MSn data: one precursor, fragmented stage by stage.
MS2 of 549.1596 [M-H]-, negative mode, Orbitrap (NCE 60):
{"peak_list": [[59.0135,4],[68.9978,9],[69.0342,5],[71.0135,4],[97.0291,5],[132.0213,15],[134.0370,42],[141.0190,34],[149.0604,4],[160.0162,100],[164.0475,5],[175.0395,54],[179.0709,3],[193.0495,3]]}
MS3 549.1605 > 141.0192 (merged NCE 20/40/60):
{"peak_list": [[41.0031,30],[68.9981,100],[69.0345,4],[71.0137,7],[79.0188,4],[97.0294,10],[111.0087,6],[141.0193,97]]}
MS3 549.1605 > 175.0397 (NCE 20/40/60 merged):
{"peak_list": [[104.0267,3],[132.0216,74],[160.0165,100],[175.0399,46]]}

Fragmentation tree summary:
C26H29O13- -(C20H24O9)-> C6H5O4-
C26H29O13- -(C16H22O10)-> C10H7O3-
{"formula": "C26H30O13", "smiles": "C=CC1C(OC2OC(CO)C(O)C(OC(=O)C=Cc3ccc(O)c(OC)c3)C2O)OC=C2C(=O)OCCC21O"}
